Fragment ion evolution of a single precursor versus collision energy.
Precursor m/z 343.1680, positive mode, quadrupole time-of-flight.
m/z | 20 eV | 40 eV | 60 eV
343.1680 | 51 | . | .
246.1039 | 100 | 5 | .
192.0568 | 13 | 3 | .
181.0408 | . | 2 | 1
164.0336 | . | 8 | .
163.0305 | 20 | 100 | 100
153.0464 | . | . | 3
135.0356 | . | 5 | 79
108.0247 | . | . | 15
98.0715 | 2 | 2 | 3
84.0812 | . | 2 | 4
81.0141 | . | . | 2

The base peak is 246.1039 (C13H13FN3O+) when the collision energy is low and 163.0305 (C8H4FN2O+) when it is high.
ADDUCT	[M+H]+
FRAGMENTS	246.1039 C13H13FN3O+; 192.0568 C9H7FN3O+; 163.0305 C8H4FN2O+; 135.0356 C7H4FN2+
FORMULA	C17H19FN6O
SMILES	Cc1nc(C)n(C2CCCN(C(=O)c3cc(F)cc4[nH]cnc34)C2)n1
